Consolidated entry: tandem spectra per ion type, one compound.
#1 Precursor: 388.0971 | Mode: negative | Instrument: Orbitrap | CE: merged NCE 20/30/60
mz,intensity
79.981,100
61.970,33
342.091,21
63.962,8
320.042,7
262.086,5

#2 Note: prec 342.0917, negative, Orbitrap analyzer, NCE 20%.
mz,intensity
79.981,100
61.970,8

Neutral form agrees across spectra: 343.0989 from 388.0971 as [M+HCOO]-; 343.0990 from 342.0917 as [M-H]-.
{"formula": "C17H17N3O3S", "fragments": "from the [M-H]- precursor, 79.981 H2NO2S-; 61.970 NOS-", "name": "Enpp-1-IN-1", "smiles": "COc1ccc2c(-c3ccc(CNS(N)(=O)=O)cc3)ccnc2c1"}
